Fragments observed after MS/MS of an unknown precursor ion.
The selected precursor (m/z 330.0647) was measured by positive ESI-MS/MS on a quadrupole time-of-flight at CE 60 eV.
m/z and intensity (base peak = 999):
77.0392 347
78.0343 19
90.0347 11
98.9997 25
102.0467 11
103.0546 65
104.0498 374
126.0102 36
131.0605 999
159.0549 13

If [M+H]+ is correct, the neutral compound is 330.0647 - 1.0073 = 329.0574 Da.
Taking C16H12ClN3O3 from the 82 candidates at 10 ppm (+2.1 ppm error, RDBE 12).
Fragment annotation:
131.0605 C8H7N2+, loss of C8H6ClNO3
126.0102 C6H5ClN+, loss of C10H8N2O3
77.0392 C6H5+, loss of C10H8ClN3O3; phenyl
Candidate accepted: O=C(Cc1n[nH]c2ccccc12)Nc1cc(Cl)cc(C(=O)O)c1, C16H12ClN3O3.
